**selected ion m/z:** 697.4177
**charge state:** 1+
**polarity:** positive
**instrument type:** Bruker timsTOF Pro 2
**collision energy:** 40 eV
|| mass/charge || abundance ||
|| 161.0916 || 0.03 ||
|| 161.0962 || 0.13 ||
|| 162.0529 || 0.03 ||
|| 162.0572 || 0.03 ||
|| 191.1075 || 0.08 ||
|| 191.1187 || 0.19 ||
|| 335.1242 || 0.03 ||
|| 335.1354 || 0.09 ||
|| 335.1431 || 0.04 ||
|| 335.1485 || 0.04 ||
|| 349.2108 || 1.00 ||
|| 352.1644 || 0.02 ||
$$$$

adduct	[2M+H]+
neutral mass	348.2049
formula	C19H28N2O4
fragments	349.2108 C19H29N2O4+, 161.0962 C11H13O+, 161.0916 C6H13N2O3+
groups	carboxylic acid; amide; tertiary amine; benzene ring; morpholine
name	2-({[4-(2-tert-butylbenzoyl)morpholin-2-yl]methyl}(methyl)amino)acetic acid
smiles	CN(CC(=O)O)CC1CN(C(=O)c2ccccc2C(C)(C)C)CCO1
